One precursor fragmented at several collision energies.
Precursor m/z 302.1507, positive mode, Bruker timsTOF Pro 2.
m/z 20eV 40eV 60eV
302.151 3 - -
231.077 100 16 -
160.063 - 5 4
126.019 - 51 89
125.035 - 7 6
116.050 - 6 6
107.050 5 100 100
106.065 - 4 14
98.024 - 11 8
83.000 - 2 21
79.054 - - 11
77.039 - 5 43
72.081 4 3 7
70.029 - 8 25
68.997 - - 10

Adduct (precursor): [M+H]+
Write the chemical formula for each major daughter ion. 231.077 C12H11N2O3+; 126.019 C5H4NO3+; 106.065 C7H8N+; 98.024 C4H4NO2+; 83.000 C3HNO2+; 79.054 C6H7+; 77.039 C6H5+; 70.029 C3H4NO+
State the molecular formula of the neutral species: C16H19N3O3
2D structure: COc1cc(C(=O)Nc2ccc(CN3CCCC3)cc2)on1
